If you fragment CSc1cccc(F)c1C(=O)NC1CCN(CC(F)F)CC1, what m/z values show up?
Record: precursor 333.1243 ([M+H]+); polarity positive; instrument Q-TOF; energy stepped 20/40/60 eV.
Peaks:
94.047:2[C3H6F2N+] 120.062:3[C5H8F2N+] 125.994:3 141.017:7 148.094:30[C7H12F2N+] 153.989:10[C7H3FOS+] 169.012:100[C8H6FOS+] 333.125:69[C15H20F3N2OS+]
Collision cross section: 170.3
